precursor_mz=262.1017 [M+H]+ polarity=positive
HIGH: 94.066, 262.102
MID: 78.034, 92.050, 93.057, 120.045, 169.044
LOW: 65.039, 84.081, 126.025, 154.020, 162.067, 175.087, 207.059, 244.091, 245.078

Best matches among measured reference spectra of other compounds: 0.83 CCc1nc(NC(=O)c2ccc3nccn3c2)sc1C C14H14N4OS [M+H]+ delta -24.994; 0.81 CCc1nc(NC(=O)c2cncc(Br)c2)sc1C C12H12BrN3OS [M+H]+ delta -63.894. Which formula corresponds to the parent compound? C13H15N3OS. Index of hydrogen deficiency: 8. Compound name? N-(4-ethyl-5-methyl-1,3-thiazol-2-yl)-6-methylpyridine-3-carboxamide. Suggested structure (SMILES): CCc1nc(NC(=O)c2ccc(C)nc2)sc1C. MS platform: Bruker timsTOF Pro 2. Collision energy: 20/40/60 eV combined. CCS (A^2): 162.1.
